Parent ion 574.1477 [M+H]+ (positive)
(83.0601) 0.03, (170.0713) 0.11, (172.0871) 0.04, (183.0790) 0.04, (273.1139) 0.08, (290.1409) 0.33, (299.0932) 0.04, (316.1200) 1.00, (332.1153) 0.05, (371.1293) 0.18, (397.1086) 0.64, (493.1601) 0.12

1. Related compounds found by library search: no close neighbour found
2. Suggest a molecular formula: C25H22F3N7O4S
3. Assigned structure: CN(c1ccc(NC(=O)Nc2ccc(OC(F)(F)F)cc2)cc1)c1ccnc(Nc2cccc(S(N)(=O)=O)c2)n1
4. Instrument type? Orbitrap ID-X
5. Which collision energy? NCE 45
